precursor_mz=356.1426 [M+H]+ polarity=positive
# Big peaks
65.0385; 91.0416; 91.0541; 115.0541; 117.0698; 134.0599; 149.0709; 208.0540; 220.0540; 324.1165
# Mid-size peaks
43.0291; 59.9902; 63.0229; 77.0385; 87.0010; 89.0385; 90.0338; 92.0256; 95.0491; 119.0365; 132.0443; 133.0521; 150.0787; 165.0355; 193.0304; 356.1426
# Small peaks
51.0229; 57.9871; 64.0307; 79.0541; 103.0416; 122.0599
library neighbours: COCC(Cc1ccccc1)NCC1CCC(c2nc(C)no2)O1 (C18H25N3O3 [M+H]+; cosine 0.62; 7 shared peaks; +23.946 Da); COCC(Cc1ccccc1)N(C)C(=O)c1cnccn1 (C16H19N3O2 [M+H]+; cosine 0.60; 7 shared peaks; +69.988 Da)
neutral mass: 355.1354
formula: C19H21N3O2S
fragments: 324.1165 C18H18N3OS+; 220.0540 C10H10N3OS+; 208.0540 C9H10N3OS+; 165.0355 C7H7N3S+; 117.0698 C9H9+; 115.0541 C9H7+; 91.0541 C7H7+; 65.0385 C5H5+
groups: methoxy, thioether, benzene ring
smiles: COc1ccc(-c2nc(SCC(Cc3ccccc3)OC)n[nH]2)cc1
instrument: Orbitrap ID-X, MSn scans merged into one pseudo-MS2
collision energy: merged NCE 20/30/40/60
